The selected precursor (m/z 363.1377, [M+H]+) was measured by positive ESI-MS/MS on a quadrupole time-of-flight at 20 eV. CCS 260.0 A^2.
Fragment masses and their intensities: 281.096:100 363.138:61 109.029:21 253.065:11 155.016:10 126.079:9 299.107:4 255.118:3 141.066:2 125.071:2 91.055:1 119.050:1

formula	C18H22N2O4S
smiles	Cc1ccc(S(=O)(=O)N2CCCN(C(=O)c3occc3C)CC2)cc1
